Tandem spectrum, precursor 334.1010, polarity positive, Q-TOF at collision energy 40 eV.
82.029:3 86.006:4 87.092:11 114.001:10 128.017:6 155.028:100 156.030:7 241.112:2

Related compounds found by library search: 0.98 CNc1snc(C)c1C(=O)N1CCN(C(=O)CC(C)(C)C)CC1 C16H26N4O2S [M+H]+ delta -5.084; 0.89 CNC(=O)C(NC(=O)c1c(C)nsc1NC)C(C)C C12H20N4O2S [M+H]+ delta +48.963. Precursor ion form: [M+H]+. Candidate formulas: C11H19N5O3S2 (+2.4 ppm), C16H16ClF4N (+9.0 ppm), C10H18F3N3O4S (-9.9 ppm); 73 CHNOPSFCl formulas within 10 ppm. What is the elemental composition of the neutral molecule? C11H19N5O3S2. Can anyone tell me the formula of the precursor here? C11H20N5O3S2+. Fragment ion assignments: 155.028 C6H7N2OS+, 128.017 C5H6NOS+, 114.001 C4H4NOS+, 87.092 C4H11N2+, 86.006 C3H4NS+. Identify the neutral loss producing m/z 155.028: C5H13N3O2S. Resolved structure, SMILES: CNc1snc(C)c1C(=O)N1CCN(S(=O)(=O)NC)CC1.
